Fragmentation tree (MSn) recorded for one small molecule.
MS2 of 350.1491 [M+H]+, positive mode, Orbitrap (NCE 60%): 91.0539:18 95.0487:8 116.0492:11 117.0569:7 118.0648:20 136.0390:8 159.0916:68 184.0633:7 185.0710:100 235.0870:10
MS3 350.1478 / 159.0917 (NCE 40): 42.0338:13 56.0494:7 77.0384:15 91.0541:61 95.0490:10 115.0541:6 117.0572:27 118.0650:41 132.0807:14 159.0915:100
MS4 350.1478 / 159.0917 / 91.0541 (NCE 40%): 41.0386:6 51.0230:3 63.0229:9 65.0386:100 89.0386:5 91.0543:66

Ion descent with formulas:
C20H20N3O3+, minus C10H9NO3 gives C10H11N2+, minus C3H4N2 gives C7H7+
Q: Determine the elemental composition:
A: C20H19N3O3
Q: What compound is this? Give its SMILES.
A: O(CC)C(=O)c1cccc(NC(=O)c2cc(C)nn2-c2ccccc2)c1
Q: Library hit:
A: ETHYL 3-(3-METHYL-1-PHENYL-1H-PYRAZOLE-5-AMIDO)BENZOATE
